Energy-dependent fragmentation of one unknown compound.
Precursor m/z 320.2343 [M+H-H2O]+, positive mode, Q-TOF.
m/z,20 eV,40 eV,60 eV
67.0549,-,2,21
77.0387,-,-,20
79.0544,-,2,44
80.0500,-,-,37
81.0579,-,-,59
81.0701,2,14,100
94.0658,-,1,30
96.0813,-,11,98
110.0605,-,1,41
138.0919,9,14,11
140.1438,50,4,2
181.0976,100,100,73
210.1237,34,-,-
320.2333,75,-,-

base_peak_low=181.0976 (C9H13N2O2+); base_peak_high=81.0701 (C6H9+)
Formula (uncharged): C18H31N3O3
Deduced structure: Cc1noc(C)c1C(C)CNC(=O)NCC(C)(O)C1CCCCC1
